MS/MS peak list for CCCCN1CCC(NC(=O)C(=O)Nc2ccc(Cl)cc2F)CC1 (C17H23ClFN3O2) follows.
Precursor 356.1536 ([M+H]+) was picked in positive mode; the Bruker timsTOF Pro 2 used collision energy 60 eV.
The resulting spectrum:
w 0-5%: 70.064 [C4H8N+], 80.052, 96.080 [C6H10N+], 111.046 [C6H7O2+], 144.003 [C6H4ClFN+], 184.150 | m 5-30%: 67.055 [C5H7+], 82.065 [C5H8N+], 98.097 [C6H12N+], 99.057 [C4H7N2O+], 127.087 [C6H11N2O+], 140.144 [C9H18N+] | s 30-100%: 84.081 [C5H10N+], 183.150 [C10H19N2O+]
Collision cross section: 196.6
